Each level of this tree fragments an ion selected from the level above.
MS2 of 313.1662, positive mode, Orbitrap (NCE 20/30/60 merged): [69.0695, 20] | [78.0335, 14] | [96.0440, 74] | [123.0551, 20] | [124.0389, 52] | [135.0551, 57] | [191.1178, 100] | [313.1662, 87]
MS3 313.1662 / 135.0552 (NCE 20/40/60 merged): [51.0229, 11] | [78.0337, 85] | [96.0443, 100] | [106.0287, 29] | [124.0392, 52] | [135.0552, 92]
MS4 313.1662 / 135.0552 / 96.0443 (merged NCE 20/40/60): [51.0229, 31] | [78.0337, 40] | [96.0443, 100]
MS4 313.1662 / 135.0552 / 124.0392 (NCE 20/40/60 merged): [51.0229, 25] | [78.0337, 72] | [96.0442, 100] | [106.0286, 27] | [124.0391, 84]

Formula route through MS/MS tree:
C17H21N4O2+, minus C10H14N2O gives C7H7N2O+, minus C2HN gives C5H6NO+
- The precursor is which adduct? [M+H]+
- Which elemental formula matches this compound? C17H20N4O2
- Which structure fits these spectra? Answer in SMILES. O=C(NCCCCCNC(=O)c1ccccn1)c1ccccn1
